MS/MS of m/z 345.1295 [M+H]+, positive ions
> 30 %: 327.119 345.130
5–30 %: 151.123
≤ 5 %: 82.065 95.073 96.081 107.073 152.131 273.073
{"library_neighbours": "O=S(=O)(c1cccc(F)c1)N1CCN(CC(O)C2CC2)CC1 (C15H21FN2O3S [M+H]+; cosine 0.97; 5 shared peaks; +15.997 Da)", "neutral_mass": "344.1228", "formula": "C15H24N2O3S2", "precursor_ion": "C15H25N2O3S2+", "fragments": "327.119 C15H23N2O2S2+, 151.123 C9H15N2+, 107.073 C7H9N+", "groups": "alcohol, tertiary amine, sulfonamide, piperazine, thiophene", "smiles": "CCc1ccc(S(=O)(=O)N2CCN(CC(O)C3CC3)CC2)s1", "instrument": "Orbitrap ID-X", "collision_energy": "NCE 20%"}
